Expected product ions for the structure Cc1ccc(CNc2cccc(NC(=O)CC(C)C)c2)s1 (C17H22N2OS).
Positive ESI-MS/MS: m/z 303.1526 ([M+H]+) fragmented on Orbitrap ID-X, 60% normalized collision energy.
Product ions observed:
{57.0696, 4} (C4H9+)
{67.0539, 6} (C5H7+)
{78.0460, 3} (C6H6+)
{95.0488, 4}
{109.0757, 2} (C6H9N2+)
{111.0259, 100} (C6H7S+)
{121.0756, 22} (C7H9N2+)
